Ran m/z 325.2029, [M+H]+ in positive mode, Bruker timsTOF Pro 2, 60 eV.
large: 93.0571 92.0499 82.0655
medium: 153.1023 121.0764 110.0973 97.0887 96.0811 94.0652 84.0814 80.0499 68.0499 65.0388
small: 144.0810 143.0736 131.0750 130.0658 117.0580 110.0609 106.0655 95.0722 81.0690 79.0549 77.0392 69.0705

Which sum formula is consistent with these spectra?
C19H24N4O
Can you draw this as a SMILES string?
CC1CN(Cc2ccccn2)CCC1NC(=O)Nc1ccccc1
Identity:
3-{3-methyl-1-[(pyridin-2-yl)methyl]piperidin-4-yl}-1-phenylurea
